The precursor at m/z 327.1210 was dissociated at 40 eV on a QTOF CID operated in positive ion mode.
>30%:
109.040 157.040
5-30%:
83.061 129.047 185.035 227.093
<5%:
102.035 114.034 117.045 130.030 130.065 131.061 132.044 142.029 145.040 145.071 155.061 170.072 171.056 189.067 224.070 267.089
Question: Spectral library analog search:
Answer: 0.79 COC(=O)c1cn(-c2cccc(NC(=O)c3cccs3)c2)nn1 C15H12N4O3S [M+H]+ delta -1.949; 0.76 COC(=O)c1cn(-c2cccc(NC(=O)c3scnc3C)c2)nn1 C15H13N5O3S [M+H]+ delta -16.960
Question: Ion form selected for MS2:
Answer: [M+H]+
Question: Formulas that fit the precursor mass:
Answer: C15H19F5S (+2.9 ppm), C15H14N6O3 (+3.0 ppm), C10H20F2N6S2 (-6.7 ppm); 63 CHNOPSFCl formulas within 10 ppm
Question: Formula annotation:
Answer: C15H14N6O3
Question: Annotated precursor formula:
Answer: C15H15N6O3+
Question: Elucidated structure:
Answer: COC(=O)c1cn(-c2cccc(NC(=O)c3ccnn3C)c2)nn1
